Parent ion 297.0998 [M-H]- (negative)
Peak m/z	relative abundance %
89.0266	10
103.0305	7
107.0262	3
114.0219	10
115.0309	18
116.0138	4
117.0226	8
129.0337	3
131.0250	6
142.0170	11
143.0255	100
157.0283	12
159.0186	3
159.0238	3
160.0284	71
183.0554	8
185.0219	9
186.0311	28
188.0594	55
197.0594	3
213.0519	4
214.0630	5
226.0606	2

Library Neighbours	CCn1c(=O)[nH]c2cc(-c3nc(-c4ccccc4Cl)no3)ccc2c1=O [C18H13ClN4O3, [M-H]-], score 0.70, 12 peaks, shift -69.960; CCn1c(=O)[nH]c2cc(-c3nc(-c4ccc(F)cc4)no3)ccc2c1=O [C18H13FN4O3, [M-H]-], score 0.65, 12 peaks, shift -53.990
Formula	C15H14N4O3
Fragments	188.0594 C10H8N2O2-; 160.0284 C8H4N2O2-; 143.0255 C8H3N2O-; 142.0170 C8H2N2O-; 131.0250 C7H3N2O-; 115.0309 C7H3N2-; 114.0219 C7H2N2-; 107.0262 C5H3N2O-
Rdbe	11
Groups	benzene ring, pyrimidine
Smiles	CCn1c(=O)[nH]c2cc(-c3nc(C4CC4)no3)ccc2c1=O
Name	7-(3-cyclopropyl-1,2,4-oxadiazol-5-yl)-3-ethyl-1,2,3,4-tetrahydroquinazoline-2,4-dione
Instrument	Bruker timsTOF Pro 2
Collision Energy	60 eV
Ccs	172.6
